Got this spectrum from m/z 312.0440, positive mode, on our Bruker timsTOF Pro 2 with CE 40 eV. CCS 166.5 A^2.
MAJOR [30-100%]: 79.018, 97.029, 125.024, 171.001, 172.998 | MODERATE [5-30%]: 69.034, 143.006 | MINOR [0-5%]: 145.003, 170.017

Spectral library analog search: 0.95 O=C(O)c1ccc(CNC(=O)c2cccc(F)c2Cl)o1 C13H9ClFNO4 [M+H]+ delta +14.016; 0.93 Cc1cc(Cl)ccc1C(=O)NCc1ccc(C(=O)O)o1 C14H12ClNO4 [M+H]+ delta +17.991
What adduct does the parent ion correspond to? [M+H]+
Formulas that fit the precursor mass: C14H11ClFNO4 (+2.1 ppm), C14H14ClNO3S (-5.0 ppm), C7H13F4N3O2S2 (-5.8 ppm), C9H14ClN3O5S (+7.9 ppm); 75 CHNOPSFCl formulas within 10 ppm
So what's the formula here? C14H11ClFNO4
Note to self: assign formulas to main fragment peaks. 171.001 C8H5ClFO+, 170.017 C8H6ClFN+, 143.006 C7H5ClF+, 125.024 C6H5O3+, 97.029 C5H5O2+, 79.018 C5H3O+, 69.034 C4H5O+
Suggested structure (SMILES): Cc1cc(C(=O)NCc2ccc(C(=O)O)o2)c(Cl)cc1F
Compound: 5-{[(2-chloro-4-fluoro-5-methylphenyl)formamido]methyl}furan-2-carboxylic acid
